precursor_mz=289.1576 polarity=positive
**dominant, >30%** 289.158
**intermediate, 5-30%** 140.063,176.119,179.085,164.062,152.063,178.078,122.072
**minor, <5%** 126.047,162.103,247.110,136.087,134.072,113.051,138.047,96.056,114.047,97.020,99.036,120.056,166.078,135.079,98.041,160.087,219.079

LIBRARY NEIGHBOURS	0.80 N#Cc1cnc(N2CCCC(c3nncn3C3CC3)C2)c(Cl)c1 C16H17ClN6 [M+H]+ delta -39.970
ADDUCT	[M+H]+
CANDIDATE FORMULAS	C16H20F4 (+0.7 ppm), C14H17FN6 (+1.6 ppm), C15H25ClO3 (+3.8 ppm), C11H23F3N2OS (+7.0 ppm); 19 CHNOPSFCl formulas within 10 ppm
FORMULA	C14H17FN6
PRECURSOR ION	C14H18FN6+
GROUPS	piperidine, pyrimidine, aryl fluoride
SMILES	Fc1cnc(N2CCCC(c3nncn3C3CC3)C2)nc1
INSTRUMENT	Bruker timsTOF Pro 2
COLLISION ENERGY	stepped 20/40/60 eV
CCS	161.3
